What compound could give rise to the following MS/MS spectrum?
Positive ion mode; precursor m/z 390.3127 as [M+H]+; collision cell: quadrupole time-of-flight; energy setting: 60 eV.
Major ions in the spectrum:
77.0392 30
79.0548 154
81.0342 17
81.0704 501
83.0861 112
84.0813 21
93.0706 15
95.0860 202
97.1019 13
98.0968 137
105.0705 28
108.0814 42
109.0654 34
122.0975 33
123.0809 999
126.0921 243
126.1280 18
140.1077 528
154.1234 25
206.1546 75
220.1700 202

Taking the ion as [M+H]+, the neutral mass is 390.3127 - 1.0073 = 389.3054 Da.
Within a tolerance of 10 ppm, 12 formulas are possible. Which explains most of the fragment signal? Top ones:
C20H40FN3O3 +0.1 ppm, 52%
C21H44NO3P -1.2 ppm, 52%
C23H39N3O2 +3.1 ppm, 100%
C20H43N3O2S -5.6 ppm, 52%
C16H36FN9O +7.0 ppm, 96%
C23H39N3O2 was retained as the molecular formula: +3.1 ppm, RDBE 6, best fragment agreement.
What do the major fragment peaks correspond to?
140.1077 C8H14NO+, loss of C15H26N2O
126.0921 C7H12NO+, loss of C16H28N2O
123.0809 C8H11O+, loss of C15H29N3O
95.0860 C7H11+, loss of C16H29N3O2
81.0704 C6H9+, loss of C17H31N3O2
Correct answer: CN(C)C1CCCC(C(=O)NC2CCC(NC(=O)C=C3CCCCC3)CC2)C1 with formula C23H39N3O2
